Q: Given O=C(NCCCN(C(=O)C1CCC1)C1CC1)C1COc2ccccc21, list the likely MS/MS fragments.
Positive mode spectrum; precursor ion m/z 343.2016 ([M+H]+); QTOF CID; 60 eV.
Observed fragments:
intense | 119.0500 [C8H7O+],91.0548 [C7H7+]
moderate | 204.1029 [C12H14NO2+]
faint | 131.0504 [C9H7O+],98.0966 [C6H12N+]
CCS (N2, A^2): 186.7
